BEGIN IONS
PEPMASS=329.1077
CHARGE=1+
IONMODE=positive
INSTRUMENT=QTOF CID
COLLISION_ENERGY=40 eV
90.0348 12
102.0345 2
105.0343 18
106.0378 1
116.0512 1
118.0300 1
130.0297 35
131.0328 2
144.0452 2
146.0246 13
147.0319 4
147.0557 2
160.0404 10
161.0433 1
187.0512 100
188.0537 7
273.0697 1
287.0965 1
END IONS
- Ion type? [M+H]+
- Neutral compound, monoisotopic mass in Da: 328.0994
- If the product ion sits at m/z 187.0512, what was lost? C6H10N2S
- Formula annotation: C16H16N4O2S
- Please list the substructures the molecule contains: amide, benzene ring, thiazole
- Report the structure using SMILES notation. c1cccc(C(=O)Nc2nc(CCC)cs2)c1-c1nnc(C)o1
